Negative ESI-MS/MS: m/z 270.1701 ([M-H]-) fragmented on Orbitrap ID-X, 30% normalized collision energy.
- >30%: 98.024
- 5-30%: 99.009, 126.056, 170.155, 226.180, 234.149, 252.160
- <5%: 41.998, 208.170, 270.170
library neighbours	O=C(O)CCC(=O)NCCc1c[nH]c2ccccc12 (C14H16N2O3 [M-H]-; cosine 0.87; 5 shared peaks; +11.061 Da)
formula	C14H25NO4
diagnostic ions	41.998 = cyanate
class	Lipids and lipid-like molecules > Fatty Acyls > Fatty amides
groups	carboxylic acid, amide, ketone
name	4-oxo-4-(3-oxodecan-2-ylamino)butanoic acid
smiles	CCCCCCCC(=O)C(C)NC(=O)CCC(=O)O
